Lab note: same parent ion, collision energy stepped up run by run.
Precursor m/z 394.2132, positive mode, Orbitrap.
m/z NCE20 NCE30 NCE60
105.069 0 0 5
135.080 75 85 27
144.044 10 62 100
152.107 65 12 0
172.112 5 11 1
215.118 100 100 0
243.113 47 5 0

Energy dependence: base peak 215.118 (C13H15N2O+) at low CE -> 144.044 (C9H6NO+) at high CE.
1. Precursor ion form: [M+H]+
2. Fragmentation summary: 243.113 C14H15N2O2+; 215.118 C13H15N2O+; 172.112 C12H14N+; 152.107 C9H14NO+; 144.044 C9H6NO+; 135.080 C9H11O+
3. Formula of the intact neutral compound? C23H27N3O3
4. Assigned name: EiM08-08651
5. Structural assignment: c1ccc2cc(C(=O)NC(C(=O)NCCc3ccc(OC)cc3)C(C)C)[nH]c2c1
